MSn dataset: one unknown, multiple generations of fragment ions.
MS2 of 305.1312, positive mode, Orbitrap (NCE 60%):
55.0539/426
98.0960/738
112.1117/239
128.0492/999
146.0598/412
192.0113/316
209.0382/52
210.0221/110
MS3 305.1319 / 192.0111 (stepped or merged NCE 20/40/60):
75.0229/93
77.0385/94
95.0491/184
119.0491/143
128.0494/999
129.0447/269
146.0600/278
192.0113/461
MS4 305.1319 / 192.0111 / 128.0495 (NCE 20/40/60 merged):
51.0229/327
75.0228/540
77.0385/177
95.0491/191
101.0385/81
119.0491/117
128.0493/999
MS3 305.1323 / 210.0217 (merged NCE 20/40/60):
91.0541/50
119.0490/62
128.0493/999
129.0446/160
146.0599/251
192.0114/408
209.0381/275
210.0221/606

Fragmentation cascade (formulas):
C16H21N2O2S+, minus C7H15N gives C9H6NO2S+, minus O2S gives C9H6N+
1. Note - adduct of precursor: [M+H]+
2. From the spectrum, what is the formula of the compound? C16H20N2O2S
3. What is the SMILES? CC1CCCC(C)N1S(=O)(=O)c1cccc2cccnc12
